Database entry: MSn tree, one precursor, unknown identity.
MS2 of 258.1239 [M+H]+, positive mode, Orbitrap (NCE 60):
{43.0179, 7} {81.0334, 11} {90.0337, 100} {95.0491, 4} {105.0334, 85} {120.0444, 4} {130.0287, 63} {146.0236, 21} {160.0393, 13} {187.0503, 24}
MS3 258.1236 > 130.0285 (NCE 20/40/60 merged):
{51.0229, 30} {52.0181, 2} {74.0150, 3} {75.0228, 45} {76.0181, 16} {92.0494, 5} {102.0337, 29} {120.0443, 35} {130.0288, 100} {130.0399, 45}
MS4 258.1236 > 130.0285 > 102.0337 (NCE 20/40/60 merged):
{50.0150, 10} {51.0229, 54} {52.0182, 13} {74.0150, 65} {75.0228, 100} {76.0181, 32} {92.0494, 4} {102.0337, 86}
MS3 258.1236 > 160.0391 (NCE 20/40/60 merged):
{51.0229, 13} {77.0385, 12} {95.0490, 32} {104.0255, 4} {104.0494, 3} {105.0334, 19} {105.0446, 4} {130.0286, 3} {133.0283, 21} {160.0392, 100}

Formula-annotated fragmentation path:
C14H16N3O2+ -(C6H12N2O)-> C8H4NO+ -(CO)-> C7H4N+
Formula	C14H15N3O2
Smiles	Cc1nnc(-c2ccccc2C(=O)N2CCCC2)o1
